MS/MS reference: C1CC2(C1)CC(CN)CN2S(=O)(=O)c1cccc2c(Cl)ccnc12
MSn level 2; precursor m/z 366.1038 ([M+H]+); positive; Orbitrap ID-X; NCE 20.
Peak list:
Large (over 30%) at m/z 366.1032 [C17H21ClN3O2S+].
Medium (5 to 30%) at m/z 242.9990 [C9H8ClN2O2S+]	79.0542 [C6H7+]	107.0855 [C8H11+]	124.1121 [C8H14N+]	349.0770 [C17H18ClN2O2S+]	254.9990 [C10H8ClN2O2S+]	123.1042 [C8H13N+]	122.0965 [C8H12N+].
Small (up to 5%) at m/z 140.1309 [C8H16N2+]	81.0698 [C6H9+]	269.0149 [C11H10ClN2O2S+]	211.9934	139.1231 [C8H15N2+]	227.9886 [C9H7ClNO2S+]	110.0963 [C7H12N+]	95.0855 [C7H11+].
